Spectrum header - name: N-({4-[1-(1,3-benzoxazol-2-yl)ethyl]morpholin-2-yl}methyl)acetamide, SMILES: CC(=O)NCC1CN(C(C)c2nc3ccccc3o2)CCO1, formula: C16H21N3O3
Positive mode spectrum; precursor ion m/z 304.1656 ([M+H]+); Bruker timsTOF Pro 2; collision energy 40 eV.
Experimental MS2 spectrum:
HIGH (> 30 %): 185.1291 [C9H17N2O2+] 126.0917 [C7H12NO+] | MID (5–30 %): 143.1183 [C7H15N2O+] 114.0917 [C6H12NO+] 100.0758 [C5H10NO+] 70.0654 [C4H8N+] | LOW (≤ 5 %): 146.0604 [C9H8NO+] 82.0654 [C5H8N+]
Ion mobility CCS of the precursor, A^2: 169.5
